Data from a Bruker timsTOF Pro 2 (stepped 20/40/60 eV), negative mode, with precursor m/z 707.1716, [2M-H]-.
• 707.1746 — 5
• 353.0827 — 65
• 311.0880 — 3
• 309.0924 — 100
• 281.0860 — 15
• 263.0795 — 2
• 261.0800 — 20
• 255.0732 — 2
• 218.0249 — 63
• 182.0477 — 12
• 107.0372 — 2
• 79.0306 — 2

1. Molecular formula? C15H16ClFN4O3
2. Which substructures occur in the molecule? carboxylic acid, amide, benzene ring, aryl fluoride, aryl chloride
3. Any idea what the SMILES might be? c1(C(=O)O)cn(CC(=O)NC(c2ccc(Cl)cc2F)C(C)C)nn1
